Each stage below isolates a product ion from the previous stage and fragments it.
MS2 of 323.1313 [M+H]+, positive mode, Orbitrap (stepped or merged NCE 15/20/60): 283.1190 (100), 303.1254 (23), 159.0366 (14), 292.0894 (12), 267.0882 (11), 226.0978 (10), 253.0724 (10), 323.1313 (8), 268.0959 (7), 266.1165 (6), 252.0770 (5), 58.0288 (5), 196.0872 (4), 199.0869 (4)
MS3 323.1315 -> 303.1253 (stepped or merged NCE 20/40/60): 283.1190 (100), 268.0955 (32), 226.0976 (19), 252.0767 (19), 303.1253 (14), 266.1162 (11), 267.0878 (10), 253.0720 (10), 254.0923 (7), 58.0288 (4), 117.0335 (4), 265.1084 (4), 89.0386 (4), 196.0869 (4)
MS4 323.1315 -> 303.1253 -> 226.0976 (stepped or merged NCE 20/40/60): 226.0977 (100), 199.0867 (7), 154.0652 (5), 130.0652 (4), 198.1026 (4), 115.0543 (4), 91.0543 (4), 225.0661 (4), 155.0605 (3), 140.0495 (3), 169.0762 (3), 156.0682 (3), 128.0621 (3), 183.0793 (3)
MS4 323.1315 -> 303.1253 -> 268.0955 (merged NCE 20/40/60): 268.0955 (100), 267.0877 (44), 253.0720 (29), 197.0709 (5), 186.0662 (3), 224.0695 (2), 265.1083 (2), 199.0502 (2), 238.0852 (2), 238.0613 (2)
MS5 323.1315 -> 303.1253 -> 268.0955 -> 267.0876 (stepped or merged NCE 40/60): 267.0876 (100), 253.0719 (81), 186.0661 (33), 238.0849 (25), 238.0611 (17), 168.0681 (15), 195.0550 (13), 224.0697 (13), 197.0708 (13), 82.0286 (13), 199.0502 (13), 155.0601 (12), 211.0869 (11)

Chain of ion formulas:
C15H17F2N4O2+ -(FH)-> C15H16FN4O2+ -(C2H4FNO)-> C13H12N3O+
C15H17F2N4O2+ -(FH)-> C15H16FN4O2+ -(CH4F)-> C14H12N4O2+ -(H)-> C14H11N4O2+
Which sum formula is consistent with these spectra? C15H16F2N4O2
Proposed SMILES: CNC(=O)c1ccc(C)c(NC(=O)c2cn(C)nc2C(F)F)c1
Which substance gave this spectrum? 3-(difluoromethyl)-1-methyl-N-[2-methyl-5-(methylcarbamoyl)phenyl]-1H-pyrazole-4-carboxamide
